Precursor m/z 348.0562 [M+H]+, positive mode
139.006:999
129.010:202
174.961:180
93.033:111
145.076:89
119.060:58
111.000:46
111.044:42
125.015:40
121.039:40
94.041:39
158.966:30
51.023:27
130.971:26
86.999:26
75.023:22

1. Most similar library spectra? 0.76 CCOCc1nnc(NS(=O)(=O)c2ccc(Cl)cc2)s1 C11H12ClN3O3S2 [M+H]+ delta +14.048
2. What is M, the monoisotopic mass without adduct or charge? 347.0495
3. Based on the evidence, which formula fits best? C16H14ClN3O2S
4. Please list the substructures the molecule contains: sulfonamide; benzene ring; imidazole; aryl chloride
5. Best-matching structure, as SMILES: c1ccc2c(c1)ncn2C1CN(S(=O)(=O)c2ccccc2Cl)C1
6. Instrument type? Orbitrap ID-X
7. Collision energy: NCE 60%
